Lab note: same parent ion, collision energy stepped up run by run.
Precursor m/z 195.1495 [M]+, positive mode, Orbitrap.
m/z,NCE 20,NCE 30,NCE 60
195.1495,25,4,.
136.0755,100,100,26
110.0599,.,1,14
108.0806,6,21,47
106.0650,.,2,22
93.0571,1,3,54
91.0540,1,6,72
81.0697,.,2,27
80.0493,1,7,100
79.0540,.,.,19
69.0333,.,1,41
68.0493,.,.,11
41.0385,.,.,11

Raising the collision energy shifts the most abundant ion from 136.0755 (C8H10NO+) to 80.0493 (C5H6N+).
FORMULA	C11H19N2O+
CLASS	Organoheterocyclic compounds > Pyrrolidines > N-alkylpyrrolidines
SMILES	C[N+](C)(C)CC#CCN1CCCC1=O
NAME	Oxotremorine M
